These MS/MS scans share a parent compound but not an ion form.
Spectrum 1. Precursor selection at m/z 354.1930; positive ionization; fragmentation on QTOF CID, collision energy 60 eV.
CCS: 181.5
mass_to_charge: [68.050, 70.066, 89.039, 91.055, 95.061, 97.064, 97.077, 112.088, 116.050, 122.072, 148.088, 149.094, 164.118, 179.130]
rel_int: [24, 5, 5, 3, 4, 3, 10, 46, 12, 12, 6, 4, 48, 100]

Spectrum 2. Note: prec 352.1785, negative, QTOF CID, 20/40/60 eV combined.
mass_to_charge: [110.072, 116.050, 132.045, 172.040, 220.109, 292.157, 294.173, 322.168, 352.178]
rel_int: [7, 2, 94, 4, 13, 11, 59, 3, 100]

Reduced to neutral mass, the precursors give 353.1857 from 354.1930 as [M+H]+; 353.1858 from 352.1785 as [M-H]-.
Formula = C19H23N5O2
Fragments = from the [M+H]+ precursor, 179.130 C9H15N4+; 164.118 C9H14N3+; 116.050 C8H6N+; 112.088 C5H10N3+; 68.050 C4H6N+
Name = 2-[4-(cyanomethyl)phenoxy]-N-[2-(propan-2-yl)-5H,6H,7H,8H-[1,2,4]triazolo[1,5-a]pyridin-8-yl]acetamide
Smiles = CC(C)c1nc2n(n1)CCCC2NC(=O)COc1ccc(CC#N)cc1
